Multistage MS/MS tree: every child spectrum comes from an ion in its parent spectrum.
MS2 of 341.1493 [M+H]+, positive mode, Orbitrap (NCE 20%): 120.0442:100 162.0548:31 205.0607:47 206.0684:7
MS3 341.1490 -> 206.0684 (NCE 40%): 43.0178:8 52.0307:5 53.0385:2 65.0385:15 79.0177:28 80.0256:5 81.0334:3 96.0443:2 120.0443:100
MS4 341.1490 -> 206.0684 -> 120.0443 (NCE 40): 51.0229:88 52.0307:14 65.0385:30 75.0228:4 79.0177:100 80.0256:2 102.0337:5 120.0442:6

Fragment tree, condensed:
C19H21N2O4+ -(C9H11O)-> C10H10N2O3+
formula	C19H20N2O4
smiles	c1(CCC)ccc(OCc2ccc(C(=O)Nc3cc(C)on3)o2)cc1
